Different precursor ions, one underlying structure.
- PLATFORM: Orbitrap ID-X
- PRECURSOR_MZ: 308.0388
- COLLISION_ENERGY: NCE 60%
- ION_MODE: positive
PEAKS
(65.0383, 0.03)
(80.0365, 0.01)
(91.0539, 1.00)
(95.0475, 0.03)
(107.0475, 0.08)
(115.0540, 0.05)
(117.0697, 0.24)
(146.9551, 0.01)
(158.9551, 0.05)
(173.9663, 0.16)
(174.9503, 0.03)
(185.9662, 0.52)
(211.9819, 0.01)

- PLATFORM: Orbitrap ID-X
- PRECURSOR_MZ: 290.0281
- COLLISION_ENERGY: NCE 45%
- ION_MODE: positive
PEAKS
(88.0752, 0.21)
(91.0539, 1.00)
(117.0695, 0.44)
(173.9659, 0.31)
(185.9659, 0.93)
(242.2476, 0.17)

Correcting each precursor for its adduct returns 307.0315 from 308.0388 as [M+H]+, 307.0314 from 290.0281 as [M+H-H2O]+.
formula	C13H14BrN3O
fragments	from the [M+H]+ precursor, 185.9662 C5H5BrN3+; 173.9663 C4H5BrN3+; 117.0697 C9H9+; 107.0475 C5H5N3+; 91.0539 C7H7+
smiles	c1(Br)cnc(NCC(O)Cc2ccccc2)nc1
name	1-[(5-Bromopyrimidin-2-yl)amino]-3-phenylpropan-2-ol
